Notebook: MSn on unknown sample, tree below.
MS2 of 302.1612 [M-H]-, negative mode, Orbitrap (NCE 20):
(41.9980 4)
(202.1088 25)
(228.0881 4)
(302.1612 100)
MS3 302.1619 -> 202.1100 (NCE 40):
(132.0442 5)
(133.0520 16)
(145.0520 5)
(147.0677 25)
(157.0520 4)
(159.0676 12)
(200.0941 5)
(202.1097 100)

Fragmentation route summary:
C15H20N5O2- -(C5H8O2)-> C10H12N5-
Question: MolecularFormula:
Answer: C15H21N5O2
Question: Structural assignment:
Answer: CC(C)(C)OC(=O)N1CCN(c2ncnc3cc[nH]c23)CC1
